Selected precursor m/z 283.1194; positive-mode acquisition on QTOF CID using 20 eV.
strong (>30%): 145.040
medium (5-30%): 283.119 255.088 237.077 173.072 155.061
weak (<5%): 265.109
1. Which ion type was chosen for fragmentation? [M+H]+
2. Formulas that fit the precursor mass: C15H14N4O2 (+1.6 ppm), C10H17F3N4S (-1.7 ppm), C7H15F5N4O2 (+2.2 ppm), C11H19FO7 (+2.3 ppm), C9H19ClN4O4 (+9.4 ppm); 26 CHNOPSFCl formulas within 10 ppm
3. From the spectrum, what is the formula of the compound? C15H14N4O2
4. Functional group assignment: amide; benzene ring; pyridine; pyrazole
5. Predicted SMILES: CCOc1ncccc1NC(=O)c1cccc2cn[nH]c12
6. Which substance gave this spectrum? N-(2-ethoxypyridin-3-yl)-1H-indazole-7-carboxamide
